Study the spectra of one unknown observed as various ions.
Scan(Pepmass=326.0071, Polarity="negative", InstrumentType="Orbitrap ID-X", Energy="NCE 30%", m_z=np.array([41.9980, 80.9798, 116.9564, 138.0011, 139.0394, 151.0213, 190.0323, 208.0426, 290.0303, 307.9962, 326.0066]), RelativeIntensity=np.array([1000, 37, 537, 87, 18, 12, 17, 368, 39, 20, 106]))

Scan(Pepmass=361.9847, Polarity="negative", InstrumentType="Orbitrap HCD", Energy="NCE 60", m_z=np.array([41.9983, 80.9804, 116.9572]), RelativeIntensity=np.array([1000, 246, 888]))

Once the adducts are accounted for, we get 327.0144 from 326.0071 as [M-H]-; 327.0153 from 361.9847 as [M+Cl]-.
Composition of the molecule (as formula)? C14H14ClNO2S2
Give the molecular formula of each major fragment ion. from the [M+Cl]- precursor, 116.9572 C4H2ClS-, 80.9804 C4HS-, 41.9983 CNO-
Compound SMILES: O=C(NCC1(O)CCCc2sccc21)c1ccc(Cl)s1
